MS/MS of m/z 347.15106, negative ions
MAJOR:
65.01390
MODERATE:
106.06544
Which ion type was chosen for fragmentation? [M-H]-. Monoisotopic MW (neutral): 348.1586. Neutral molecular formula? C20H20N4O2. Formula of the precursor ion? C20H19N4O2-. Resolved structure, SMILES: Cc1ccc(NC(=O)c2cc(C(=O)Nc3ccc(C)cc3)n(C)n2)cc1. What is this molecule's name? 1-methyl-N~3~,N~5~-bis(4-methylphenyl)-1H-pyrazole-3,5-dicarboxamide. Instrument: Orbitrap ID-X. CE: NCE 60%.
